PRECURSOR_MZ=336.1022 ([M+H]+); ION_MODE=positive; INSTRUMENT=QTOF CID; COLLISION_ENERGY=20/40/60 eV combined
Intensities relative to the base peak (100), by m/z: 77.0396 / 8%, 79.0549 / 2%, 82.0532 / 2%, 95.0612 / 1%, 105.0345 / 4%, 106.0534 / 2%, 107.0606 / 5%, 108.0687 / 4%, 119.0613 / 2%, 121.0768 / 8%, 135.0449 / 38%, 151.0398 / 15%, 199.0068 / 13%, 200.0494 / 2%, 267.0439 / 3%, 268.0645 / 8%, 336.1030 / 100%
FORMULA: C15H17N3O4S
SMILES: Cc1cc2c(cc1S(=O)(=O)N1CCCC1c1ncc[nH]1)OCO2
